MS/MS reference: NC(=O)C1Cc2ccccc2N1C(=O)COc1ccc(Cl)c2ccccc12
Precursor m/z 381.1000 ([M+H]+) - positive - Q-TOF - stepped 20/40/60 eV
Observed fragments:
     peak_mz      int [%]
=========================
    130.0653          100
    118.0655          100
    156.0573           98
    336.0797           53
    191.0262           43
    155.0497           27
    219.0211           18
    128.0625           17
    159.0683           14
    117.0574           13
    203.0818            7
     91.0545            6
    127.0544            6
    149.0167            6
